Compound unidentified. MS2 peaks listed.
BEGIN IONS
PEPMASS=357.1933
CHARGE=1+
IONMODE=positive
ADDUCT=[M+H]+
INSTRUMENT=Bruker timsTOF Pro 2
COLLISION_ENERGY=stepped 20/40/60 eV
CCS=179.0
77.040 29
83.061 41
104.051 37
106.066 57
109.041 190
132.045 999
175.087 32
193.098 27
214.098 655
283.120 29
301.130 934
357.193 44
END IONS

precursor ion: C19H25N4O3+
fragments: 301.130 C15H17N4O3+, 214.098 C12H12N3O+, 132.045 C8H6NO+, 109.041 C5H5N2O+, 106.066 C7H8N+
neutral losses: C4H8 (butene) to 301.130
formula: C19H24N4O3
groups: amide, carbamate, benzene ring, pyrazole
smiles: Cc1c(C(=O)Nc2cccc(CN3CCOC3=O)c2)cnn1C(C)(C)C
